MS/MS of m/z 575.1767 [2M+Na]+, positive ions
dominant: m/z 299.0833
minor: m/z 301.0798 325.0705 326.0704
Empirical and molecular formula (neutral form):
C14H16N2O2S
Which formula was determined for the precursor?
C28H32N4NaO4S2+
Which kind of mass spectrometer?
Bruker timsTOF Pro 2
Which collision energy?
40 eV
CCS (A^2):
233.3
